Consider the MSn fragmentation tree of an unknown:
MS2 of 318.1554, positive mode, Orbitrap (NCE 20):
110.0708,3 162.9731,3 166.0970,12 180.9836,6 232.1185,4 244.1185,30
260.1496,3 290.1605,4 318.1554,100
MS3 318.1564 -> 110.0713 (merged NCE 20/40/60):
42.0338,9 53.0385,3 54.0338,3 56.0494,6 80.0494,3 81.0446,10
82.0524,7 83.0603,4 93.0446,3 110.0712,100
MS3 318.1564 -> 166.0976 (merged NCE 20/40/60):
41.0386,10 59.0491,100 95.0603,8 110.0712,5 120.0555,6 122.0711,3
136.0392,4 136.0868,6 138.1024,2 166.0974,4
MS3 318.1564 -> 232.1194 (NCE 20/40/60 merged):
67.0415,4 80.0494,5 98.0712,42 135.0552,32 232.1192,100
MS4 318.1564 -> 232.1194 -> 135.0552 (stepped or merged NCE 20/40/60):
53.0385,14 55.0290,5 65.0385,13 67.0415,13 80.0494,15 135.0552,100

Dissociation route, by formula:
C15H20N5O3+ -(C10H12N2O3)-> C5H8N3+
C15H20N5O3+ -(C7H8N2O2)-> C8H12N3O+
C15H20N5O3+ -(C4H6O2)-> C11H14N5O+ -(C4H7N3)-> C7H7N2O+
Which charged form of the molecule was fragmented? [M+H]+. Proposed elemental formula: C15H19N5O3. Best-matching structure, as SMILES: CCOCC(=O)Nc1cc(C)nn1-c1nc(=O)c2c([nH]1)CCC2.
